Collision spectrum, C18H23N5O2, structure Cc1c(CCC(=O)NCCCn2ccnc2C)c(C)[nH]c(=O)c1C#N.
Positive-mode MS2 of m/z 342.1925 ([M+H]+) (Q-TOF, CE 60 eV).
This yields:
strong (>30%): 161.071
medium (5-30%): 83.060 92.050 100.076 106.065 116.050 133.076 143.060
weak (<5%): 79.054 91.054 118.053 118.065 134.059 203.082
Ion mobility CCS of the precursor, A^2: 171.4
